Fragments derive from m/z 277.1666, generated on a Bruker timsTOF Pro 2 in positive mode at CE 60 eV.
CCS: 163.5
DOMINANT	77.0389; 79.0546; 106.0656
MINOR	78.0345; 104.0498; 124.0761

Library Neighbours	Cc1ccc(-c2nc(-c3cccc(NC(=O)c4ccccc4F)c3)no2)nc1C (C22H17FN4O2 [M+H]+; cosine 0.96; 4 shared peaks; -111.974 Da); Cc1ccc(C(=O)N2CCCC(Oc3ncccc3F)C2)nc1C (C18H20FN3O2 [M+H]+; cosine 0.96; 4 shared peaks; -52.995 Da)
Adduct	[M+H]+
Neutral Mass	276.1586
Formula	C14H20N4O2
Precursor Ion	C14H21N4O2+
Fragments	106.0656 C7H8N+; 77.0389 C6H5+
Groups	amide, urea, pyridine, piperidine
Smiles	CCc1ccnc(C(=O)N2CCC(NC(N)=O)CC2)c1
